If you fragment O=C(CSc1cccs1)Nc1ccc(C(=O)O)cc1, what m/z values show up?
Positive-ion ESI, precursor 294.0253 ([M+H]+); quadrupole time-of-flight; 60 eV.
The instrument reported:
m=77.038 h=0.56 (C6H5+)
m=85.010 h=0.70 (C4H5S+)
m=91.054 h=1.00
m=92.049 h=0.59 (C6H6N+)
m=93.058 h=0.32 (C6H7N+)
m=94.065 h=0.47 (C6H8N+)
m=120.045 h=0.43 (C7H6NO+)
m=121.028 h=0.47 (C7H5O2+)
